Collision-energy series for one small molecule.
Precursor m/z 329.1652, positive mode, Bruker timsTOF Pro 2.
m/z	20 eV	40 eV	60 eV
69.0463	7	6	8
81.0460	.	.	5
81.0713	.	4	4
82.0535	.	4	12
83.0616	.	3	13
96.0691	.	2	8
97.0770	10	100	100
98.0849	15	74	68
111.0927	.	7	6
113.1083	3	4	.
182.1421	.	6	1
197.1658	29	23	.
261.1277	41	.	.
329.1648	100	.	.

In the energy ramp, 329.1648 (C14H25N4O3S+) starts as the base peak and 97.0770 (C5H9N2+) ends as it.
- The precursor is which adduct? [M+H]+
- What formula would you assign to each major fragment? 261.1277 C11H21N2O3S+; 98.0849 C5H10N2+; 97.0770 C5H9N2+; 83.0616 C4H7N2+; 82.0535 C4H6N2+
- Neutral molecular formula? C14H24N4O3S
- Predicted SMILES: CN1CCN(S(=O)(=O)CCC2CCCO2)CC1c1ncc[nH]1
- Name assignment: 2-(1H-imidazol-2-yl)-1-methyl-4-[2-(oxolan-2-yl)ethanesulfonyl]piperazine
